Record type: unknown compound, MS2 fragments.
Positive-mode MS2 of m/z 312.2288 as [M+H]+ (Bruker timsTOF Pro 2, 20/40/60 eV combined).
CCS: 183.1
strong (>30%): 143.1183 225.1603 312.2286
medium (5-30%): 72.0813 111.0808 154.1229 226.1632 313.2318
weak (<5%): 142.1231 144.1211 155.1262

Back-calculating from [M+H]+, 312.2288 - 1.0073 yields a neutral mass of 311.2215 Da.
Searched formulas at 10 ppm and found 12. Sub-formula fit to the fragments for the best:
C16H29N3O3 +2.0 ppm, 87%
C10H30N7O2P +5.3 ppm, 70%
C9H26FN9O2 +7.0 ppm, 70%
Fragment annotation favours C16H29N3O3, with a +2.0 ppm error and RDBE of 4.
Which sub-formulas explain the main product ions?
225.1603 C12H21N2O2+, loss of C4H9NO
154.1229 C9H16NO+, loss of C7H14N2O2
143.1183 C7H15N2O+, loss of C9H15NO2
142.1231 C8H16NO+, loss of C8H14N2O2
111.0808 C7H11O+, loss of C9H19N3O2
72.0813 C4H10N+, loss of C12H20N2O3
Cleaved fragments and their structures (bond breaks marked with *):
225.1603 *CN(C)CC(=O)N1CCC2(CCCOC2)C1
143.1183 *CN(C)CC(=O)NC(C)C
142.1231 *N1CCC2(CCCOC2)C1
Compound: 2-[methyl(2-{7-oxa-2-azaspiro[4.5]decan-2-yl}-2-oxoethyl)amino]-N-(propan-2-yl)acetamide. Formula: C16H29N3O3. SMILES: CC(C)NC(=O)CN(C)CC(=O)N1CCC2(CCCOC2)C1.
